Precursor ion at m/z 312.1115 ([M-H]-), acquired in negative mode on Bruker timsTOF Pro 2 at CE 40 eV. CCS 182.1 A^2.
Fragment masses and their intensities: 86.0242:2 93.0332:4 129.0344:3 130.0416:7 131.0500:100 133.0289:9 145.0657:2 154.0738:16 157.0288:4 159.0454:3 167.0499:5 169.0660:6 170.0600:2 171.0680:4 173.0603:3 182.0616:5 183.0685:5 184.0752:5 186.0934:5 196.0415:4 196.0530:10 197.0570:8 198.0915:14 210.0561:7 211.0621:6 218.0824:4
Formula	C15H15N5O3
Smiles	Cc1oc2ccccc2c1C(=O)N1CCOC(c2nnn[nH]2)C1
